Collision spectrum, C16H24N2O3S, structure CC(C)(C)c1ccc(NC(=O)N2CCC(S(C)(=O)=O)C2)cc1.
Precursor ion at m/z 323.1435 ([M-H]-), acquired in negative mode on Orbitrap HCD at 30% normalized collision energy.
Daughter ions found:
[78.9853, 999] CH3O2S-
[63.9619, 123] O2S-
[41.9980, 66] CNO-
[148.1125, 42] C10H14N-
[174.0223, 29] C6H8NO3S-
